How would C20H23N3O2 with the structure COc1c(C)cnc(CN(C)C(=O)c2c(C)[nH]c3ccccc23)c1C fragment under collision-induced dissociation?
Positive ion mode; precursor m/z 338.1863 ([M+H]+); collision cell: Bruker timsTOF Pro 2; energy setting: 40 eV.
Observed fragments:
# Strong, >30%
150.092,158.061
# Medium, 5-30%
120.081,130.066,181.134
CCS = 182.8
